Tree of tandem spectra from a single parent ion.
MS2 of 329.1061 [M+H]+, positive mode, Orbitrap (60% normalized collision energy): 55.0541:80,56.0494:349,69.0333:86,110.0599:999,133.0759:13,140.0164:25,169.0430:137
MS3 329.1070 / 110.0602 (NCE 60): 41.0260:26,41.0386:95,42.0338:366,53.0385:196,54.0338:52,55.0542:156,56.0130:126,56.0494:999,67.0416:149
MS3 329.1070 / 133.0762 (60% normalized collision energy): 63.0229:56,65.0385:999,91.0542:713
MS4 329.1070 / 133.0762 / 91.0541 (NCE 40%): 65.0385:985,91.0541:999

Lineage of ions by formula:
C16H17N4O2S+, minus C8H8N2O2S gives C8H9N2+, minus CH2N2 gives C7H7+
Formula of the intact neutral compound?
C16H16N4O2S
2D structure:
Cc1ccc(-c2noc(CSc3nc(=O)c(C)c(C)[nH]3)n2)cc1
